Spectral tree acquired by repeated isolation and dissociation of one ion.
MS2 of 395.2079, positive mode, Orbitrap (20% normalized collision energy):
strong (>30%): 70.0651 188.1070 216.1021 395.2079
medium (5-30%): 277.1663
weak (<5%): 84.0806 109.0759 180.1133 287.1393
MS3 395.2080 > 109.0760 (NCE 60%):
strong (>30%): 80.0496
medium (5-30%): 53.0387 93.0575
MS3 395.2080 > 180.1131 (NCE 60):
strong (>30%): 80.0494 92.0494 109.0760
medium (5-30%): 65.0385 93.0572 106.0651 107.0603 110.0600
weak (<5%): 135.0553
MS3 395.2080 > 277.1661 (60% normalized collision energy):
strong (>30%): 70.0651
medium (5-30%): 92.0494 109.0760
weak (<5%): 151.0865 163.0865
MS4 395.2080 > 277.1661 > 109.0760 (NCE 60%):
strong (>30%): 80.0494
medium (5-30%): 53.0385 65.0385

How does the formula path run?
C22H27N4O3+ -(C16H18N2O3)-> C6H9N2+
C22H27N4O3+ -(C13H13NO2)-> C9H14N3O+
C22H27N4O3+ -(C8H6O)-> C14H21N4O2+ -(C8H12N2O2)-> C6H9N2+
{"adduct": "[M+H]+", "formula": "C22H26N4O3", "smiles": "O=C(NCCC(=O)NCc1cccnc1)C1CCCN1C(=O)Cc1ccccc1"}
